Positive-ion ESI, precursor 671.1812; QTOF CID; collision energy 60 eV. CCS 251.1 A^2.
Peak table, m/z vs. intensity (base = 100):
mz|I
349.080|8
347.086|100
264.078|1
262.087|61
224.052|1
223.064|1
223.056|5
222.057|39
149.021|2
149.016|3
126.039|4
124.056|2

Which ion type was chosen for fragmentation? [2M+Na]+
What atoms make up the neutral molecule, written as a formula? C15H20N2O2S2
Functional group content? sulfonamide, benzene ring, thiazole
What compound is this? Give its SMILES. S(=O)(=O)(NC(C)(C)c1nccs1)c1c(C)cc(C)cc1C
